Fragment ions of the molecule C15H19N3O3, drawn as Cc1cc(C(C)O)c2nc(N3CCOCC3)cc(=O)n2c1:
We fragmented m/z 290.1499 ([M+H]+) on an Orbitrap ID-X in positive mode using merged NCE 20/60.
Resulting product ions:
strong (>30%): 272.1393 [C15H18N3O2+] 290.1499 [C15H20N3O3+]
medium (5-30%): 88.0754 [C4H10NO+] 142.0524 [C9H6N2+] 157.0758 [C10H9N2+] 175.0865 [C10H11N2O+] 185.0708 [C11H9N2O+] 246.1238 [C13H16N3O2+] 274.1188 [C14H16N3O3+]
weak (<5%): 130.0650 148.0754 161.0708 [C9H9N2O+]
